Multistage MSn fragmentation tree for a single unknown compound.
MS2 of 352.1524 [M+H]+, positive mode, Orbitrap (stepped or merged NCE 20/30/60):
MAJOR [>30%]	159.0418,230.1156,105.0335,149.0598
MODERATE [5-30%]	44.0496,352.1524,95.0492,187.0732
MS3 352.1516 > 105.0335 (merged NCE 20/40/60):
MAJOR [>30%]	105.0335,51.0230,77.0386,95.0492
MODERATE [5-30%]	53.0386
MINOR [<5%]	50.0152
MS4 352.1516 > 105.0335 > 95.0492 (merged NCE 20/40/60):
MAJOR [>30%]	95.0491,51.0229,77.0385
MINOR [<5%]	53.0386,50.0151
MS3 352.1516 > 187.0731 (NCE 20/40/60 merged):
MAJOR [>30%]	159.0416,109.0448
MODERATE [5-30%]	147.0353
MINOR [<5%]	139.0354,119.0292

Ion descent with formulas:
C19H21F3NO2+ -(C12H16F3NO)-> C7H5O+
C19H21F3NO2+ -(C9H11NO2)-> C10H10F3+
FORMULA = C19H20F3NO2
CLASS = Benzene and substituted derivatives / Benzoic acids and derivatives
NAME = benfluorex
SMILES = CC(Cc1cccc(C(F)(F)F)c1)NCCOC(=O)c1ccccc1
